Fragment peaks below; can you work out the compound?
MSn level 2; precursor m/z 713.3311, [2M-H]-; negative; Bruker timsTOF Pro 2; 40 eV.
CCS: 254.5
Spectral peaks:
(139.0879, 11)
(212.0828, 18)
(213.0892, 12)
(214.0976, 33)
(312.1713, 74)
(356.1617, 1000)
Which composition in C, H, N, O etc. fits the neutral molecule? C19H23N3O4. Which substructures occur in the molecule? carboxylic acid, amide, benzene ring, pyrrolidine. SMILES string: CC(C)(C)Cc1nc(-c2cccc(C(=O)N3CCCC3C(=O)O)c2)no1. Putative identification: (2R)-1-{3-[5-(2,2-dimethylpropyl)-1,2,4-oxadiazol-3-yl]benzoyl}pyrrolidine-2-carboxylic acid.
